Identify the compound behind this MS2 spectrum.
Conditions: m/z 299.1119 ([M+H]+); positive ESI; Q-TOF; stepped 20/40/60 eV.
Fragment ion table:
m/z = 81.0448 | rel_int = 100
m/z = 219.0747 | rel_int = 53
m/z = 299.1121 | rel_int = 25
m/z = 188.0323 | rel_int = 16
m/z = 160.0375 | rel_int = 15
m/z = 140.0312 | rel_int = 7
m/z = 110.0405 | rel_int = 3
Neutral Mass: 298.1041
Precursor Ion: C13H14F3N4O+
Fragments: 219.0747 C9H10F3N2O+, 188.0323 C8H5F3NO+, 160.0375 C7H5F3N+, 81.0448 C4H5N2+
Formula: C13H13F3N4O
Rdbe: 8
Groups: amide, pyridine, imidazole, trifluoromethyl
Name: N-[(1H-imidazol-4-yl)methyl]-N,2-dimethyl-6-(trifluoromethyl)pyridine-3-carboxamide
Smiles: Cc1nc(C(F)(F)F)ccc1C(=O)N(C)Cc1c[nH]cn1
